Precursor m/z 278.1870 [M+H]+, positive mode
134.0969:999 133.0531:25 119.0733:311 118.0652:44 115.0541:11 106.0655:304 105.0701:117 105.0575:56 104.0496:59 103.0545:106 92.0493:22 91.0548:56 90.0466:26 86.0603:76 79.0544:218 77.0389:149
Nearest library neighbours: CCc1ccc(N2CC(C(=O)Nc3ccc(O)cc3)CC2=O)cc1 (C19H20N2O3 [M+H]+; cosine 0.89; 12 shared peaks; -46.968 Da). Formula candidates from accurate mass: C12H24FN3O3 (-1.6 ppm), C15H23N3O2 (+2.5 ppm), C10H24ClN7 (+5.6 ppm), C12H27N3O2S (-9.6 ppm); 8 CHNOPSFCl formulas within 10 ppm. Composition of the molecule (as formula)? C15H23N3O2. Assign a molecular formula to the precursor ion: C15H24N3O2+. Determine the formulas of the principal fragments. 134.0969 C9H12N+; 119.0733 C8H9N+; 106.0655 C7H8N+; 79.0544 C6H7+; 77.0389 C6H5+. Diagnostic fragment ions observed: 91.0548 = benzyl/tropylium, 77.0389 = phenyl. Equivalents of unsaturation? 6. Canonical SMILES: CCc1cccc(NC(=O)CN(C)CCC(=O)NC)c1. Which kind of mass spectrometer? Bruker timsTOF Pro 2. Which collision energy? 60 eV. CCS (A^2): 173.8.
